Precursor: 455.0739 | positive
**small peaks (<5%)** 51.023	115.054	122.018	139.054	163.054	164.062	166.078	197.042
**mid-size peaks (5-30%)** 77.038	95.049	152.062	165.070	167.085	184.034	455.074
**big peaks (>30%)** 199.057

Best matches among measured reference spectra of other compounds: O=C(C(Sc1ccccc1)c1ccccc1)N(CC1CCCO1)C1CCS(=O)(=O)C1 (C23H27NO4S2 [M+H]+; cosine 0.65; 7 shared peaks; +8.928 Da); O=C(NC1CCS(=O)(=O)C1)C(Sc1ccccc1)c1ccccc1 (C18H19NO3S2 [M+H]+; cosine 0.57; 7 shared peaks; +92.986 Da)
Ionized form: [M+H]+
Possible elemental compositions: C19H20Cl2F4N2S (+1.3 ppm), C12H23ClN2O12S (+1.3 ppm), C24H20Cl2N2OS (-1.6 ppm), C11H16Cl2F4N8O3 (+1.7 ppm), C12H16F6N6O2S2 (-3.1 ppm); 205 CHNOPSFCl formulas within 5 ppm
Neutral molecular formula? C24H20Cl2N2OS
Characteristic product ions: 77.038 = phenyl
Likely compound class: Aryl thioethers
Elucidated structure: Clc1ccc(C(Cn2ccnc2)OCc2ccc(Sc3ccccc3)cc2)c(Cl)c1
Compound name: Fenticonazole
Instrument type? Orbitrap ID-X, MSn scans merged into one pseudo-MS2
Which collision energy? merged NCE 20/40/45/60
